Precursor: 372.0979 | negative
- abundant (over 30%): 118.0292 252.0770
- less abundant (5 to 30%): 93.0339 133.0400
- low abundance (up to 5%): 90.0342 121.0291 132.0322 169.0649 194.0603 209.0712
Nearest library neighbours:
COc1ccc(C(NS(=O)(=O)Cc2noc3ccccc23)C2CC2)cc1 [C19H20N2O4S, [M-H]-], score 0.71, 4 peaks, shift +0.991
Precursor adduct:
[M-H]-
Neutral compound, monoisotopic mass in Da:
373.1063
Formula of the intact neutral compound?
C21H15N3O4
To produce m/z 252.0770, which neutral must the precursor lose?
C7H4O2
Assigned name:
Deferasirox
Output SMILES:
O=C(O)c1ccc(-n2nc(-c3ccccc3O)nc2-c2ccccc2O)cc1
Instrument:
Orbitrap ID-X
CE:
60% (normalized)
